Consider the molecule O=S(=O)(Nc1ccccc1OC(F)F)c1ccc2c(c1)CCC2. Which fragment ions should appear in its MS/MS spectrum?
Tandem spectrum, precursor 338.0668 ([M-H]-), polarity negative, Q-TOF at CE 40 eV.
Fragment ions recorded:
short (<5%): 63.9626 [O2S-], 179.0169 [C9H7O2S-] | medium (5-30%): 117.0714 [C9H9-], 118.0301 [C7H4NO-] | tall (>30%): 181.0327 [C9H9O2S-]
Collision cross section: 174.2
